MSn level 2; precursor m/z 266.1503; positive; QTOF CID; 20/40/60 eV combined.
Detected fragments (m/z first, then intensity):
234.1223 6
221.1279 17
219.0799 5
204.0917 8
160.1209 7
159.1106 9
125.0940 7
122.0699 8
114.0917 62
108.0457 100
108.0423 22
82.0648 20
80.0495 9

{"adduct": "[M+H]+", "neutral_losses": "CH3NO (formamide (or NH3 + CO)) to 221.1279", "formula": "C13H19N3O3", "smiles": "C1CCC(COC)(C(N)=O)N1C(=O)c1cc[nH]c1C"}
